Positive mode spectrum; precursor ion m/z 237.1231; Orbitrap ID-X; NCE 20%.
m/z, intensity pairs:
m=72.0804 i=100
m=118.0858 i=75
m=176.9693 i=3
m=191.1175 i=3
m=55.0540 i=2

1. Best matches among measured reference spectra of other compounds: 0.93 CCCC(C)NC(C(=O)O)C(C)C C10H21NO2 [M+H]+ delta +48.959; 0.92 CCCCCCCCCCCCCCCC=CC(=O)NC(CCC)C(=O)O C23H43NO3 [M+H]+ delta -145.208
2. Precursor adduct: [M+H]+
3. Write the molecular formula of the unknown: C12H16N2O3
4. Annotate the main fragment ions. 191.1175 C11H15N2O+, 118.0858 C5H12NO2+, 72.0804 C4H10N+
5. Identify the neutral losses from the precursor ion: CH2O2 (formic acid (or H2O + CO)) to 191.1175
6. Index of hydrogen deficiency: 6
7. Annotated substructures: carboxylic acid, urea, benzene ring
8. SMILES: CC(C)C(NC(=O)Nc1ccccc1)C(=O)O
9. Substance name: 2-[(anilinocarbonyl)amino]-3-methylbutanoic acid
